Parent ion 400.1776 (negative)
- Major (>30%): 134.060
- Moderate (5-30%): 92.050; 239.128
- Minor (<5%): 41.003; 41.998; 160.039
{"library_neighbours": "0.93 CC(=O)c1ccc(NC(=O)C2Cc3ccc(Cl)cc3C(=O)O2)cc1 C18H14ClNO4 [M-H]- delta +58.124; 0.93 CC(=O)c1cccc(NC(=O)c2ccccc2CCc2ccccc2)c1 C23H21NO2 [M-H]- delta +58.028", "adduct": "[M-H]-", "neutral_mass": "401.1852", "candidate_formulas": "C16H33Cl2N3O4 (+0.2 ppm), C15H33ClN3O5P (+0.6 ppm), C23H23N5O2 (-0.7 ppm), C14H29ClFN5O5 (+1.9 ppm), C20H29F2NO3S (+3.1 ppm); 41 CHNOPSFCl formulas within 5 ppm", "formula": "C23H23N5O2", "fragments": "41.003 C2HO-", "name": "3-(3-ACETYLPHENYL)-1-{3-[6-(PYRROLIDIN-1-YL)PYRIDAZIN-3-YL]PHENYL}UREA", "smiles": "CC(=O)c1cccc(NC(=O)Nc2cccc(-c3ccc(N4CCCC4)nn3)c2)c1", "instrument": "Orbitrap ID-X", "collision_energy": "NCE 60%"}
